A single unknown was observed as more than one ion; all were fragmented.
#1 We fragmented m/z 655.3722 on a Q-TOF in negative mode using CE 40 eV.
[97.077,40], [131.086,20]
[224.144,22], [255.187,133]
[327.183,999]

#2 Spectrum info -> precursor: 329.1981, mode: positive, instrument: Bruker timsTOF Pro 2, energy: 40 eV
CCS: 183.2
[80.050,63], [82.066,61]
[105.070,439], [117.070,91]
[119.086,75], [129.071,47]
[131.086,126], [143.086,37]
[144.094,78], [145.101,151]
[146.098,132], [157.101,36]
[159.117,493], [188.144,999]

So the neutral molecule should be 328.1897 from 655.3722 as [2M-H]-, 328.1908 from 329.1981 as [M+H]+.
Q: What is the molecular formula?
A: C18H24N4O2
Q: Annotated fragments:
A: from the [M+H]+ precursor, 188.144 C13H18N+, 159.117 C12H15+, 146.098 C10H12N+, 145.101 C11H13+, 105.070 C8H9+
Q: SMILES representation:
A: Cc1ccccc1C1CC(C)N(CCc2cn(CC(=O)O)nn2)C1
